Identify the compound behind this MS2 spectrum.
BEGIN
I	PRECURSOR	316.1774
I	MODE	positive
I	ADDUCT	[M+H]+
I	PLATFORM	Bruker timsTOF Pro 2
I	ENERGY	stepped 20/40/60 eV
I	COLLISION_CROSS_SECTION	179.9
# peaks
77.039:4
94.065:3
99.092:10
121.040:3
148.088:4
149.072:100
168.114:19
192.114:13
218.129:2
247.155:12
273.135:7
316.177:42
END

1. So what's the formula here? C16H21N5O2
2. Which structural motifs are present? amide, tertiary amine, piperazine, pyrazole
3. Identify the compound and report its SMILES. C1CN(C(=O)c2[nH]nc3c2CCCC3)CCN1Cc1ccon1
